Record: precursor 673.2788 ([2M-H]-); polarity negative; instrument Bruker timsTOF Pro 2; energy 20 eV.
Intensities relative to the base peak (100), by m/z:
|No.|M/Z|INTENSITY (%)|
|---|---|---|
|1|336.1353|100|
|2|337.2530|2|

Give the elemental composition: C19H19N3O3. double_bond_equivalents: 12.
